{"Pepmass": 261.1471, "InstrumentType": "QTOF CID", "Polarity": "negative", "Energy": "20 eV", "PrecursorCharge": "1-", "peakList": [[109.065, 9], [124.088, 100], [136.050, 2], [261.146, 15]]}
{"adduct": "[M-H]-", "formula": "C12H18N6O", "fragments": "124.088 C6H10N3-", "smiles": "CCc1cc(NC(=O)NCc2c[nH]nc2C)n(C)n1"}
